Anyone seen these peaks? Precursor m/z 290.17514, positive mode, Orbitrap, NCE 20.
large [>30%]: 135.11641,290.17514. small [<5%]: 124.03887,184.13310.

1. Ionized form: [M+H]+
2. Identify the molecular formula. C17H23NO3
3. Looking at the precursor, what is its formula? C17H24NO3+
4. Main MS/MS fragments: 135.11641 C10H15+
5. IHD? 7
6. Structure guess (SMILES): C1C2CC3CC(C2)CC1(NC(=O)c1ccc(COC)o1)C3
